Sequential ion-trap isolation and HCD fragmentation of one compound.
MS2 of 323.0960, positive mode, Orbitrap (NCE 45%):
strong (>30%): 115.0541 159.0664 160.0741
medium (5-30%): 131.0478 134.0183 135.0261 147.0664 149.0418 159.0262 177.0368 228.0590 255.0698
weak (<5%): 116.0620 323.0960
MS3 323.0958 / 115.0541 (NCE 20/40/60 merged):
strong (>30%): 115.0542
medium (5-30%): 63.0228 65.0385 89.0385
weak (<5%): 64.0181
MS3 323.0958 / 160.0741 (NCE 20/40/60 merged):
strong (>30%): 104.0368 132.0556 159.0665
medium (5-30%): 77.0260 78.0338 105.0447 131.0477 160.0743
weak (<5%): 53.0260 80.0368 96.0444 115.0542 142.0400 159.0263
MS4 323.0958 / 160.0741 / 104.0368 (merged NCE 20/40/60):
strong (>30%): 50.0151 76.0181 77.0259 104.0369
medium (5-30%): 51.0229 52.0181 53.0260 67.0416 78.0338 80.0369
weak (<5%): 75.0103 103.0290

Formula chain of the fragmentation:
C17H15N4OS+, minus C9H7OS gives C8H8N4+, minus C2H4N2 gives C6H4N2+
Adduct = [M+H]+
Formula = C17H14N4OS
Smiles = c1coc(C(CNc2ncnc3ncccc23)c2ccsc2)c1
